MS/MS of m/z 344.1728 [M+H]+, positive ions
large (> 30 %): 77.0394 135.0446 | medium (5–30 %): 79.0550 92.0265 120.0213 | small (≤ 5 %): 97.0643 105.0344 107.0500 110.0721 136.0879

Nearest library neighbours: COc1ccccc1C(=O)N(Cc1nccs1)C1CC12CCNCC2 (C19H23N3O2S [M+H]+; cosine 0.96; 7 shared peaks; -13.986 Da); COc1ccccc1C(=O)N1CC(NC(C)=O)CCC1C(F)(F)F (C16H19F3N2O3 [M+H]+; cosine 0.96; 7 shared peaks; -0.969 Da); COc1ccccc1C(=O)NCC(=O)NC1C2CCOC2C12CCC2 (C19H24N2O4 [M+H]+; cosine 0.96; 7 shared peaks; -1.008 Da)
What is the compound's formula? C17H21N5O3
Peak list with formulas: 135.0446 C8H7O2+; 79.0550 C6H7+; 77.0394 C6H5+
Predicted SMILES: c12nnc(C)n1CC(NC(=O)CNC(=O)c1ccccc1OC)CC2
Putative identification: 2-[(2-methoxyphenyl)formamido]-N-{3-methyl-5H,6H,7H,8H-[1,2,4]triazolo[4,3-a]pyridin-6-yl}acetamide
MS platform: Bruker timsTOF Pro 2
Collision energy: 60 eV
